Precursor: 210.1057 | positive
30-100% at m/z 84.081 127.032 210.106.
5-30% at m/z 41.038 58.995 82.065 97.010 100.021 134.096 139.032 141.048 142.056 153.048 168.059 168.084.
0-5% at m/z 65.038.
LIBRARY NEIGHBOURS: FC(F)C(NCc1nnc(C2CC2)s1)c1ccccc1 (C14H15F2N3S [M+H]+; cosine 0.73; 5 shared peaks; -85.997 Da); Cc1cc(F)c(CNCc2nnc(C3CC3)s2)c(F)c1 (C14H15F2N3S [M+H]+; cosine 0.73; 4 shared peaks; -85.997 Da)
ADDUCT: [M+H]+
CANDIDATE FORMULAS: C9H17ClFNO (+0.7 ppm), C10H15N3S (-1.2 ppm), C8H17FNO2P (+1.6 ppm), C7H13F2N3O2 (+4.0 ppm)
FORMULA: C10H15N3S
FRAGMENTS: 168.059 C7H10N3S+, 153.048 C7H9N2S+, 142.056 C6H10N2S+, 141.048 C6H9N2S+, 139.032 C6H7N2S+, 127.032 C5H7N2S+, 84.081 C5H10N+, 41.038 C3H5+
CLASS: Organoheterocyclic compounds > Azepines
SMILES: C=CCN1CCc2nc(N)sc2CC1
NAME: Talipexole
INSTRUMENT: Orbitrap ID-X, MSn scans merged into one pseudo-MS2
COLLISION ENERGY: stepped or merged NCE 20/30/40/60
